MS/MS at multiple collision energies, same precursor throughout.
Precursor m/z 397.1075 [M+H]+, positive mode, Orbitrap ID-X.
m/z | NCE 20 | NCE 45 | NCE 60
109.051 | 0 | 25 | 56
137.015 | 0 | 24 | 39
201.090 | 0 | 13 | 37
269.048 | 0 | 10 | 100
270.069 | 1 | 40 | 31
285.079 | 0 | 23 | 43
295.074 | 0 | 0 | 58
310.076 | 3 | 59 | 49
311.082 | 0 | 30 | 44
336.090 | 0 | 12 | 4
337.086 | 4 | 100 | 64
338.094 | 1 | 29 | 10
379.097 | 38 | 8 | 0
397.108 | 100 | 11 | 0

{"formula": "C20H17ClN4O3", "smiles": "COc1ccc2c(c1)C(c1ccc(Cl)cc1)=NC(CC(=O)O)c1nnc(C)n1-2", "name": "I-BET762 carboxylic acid"}
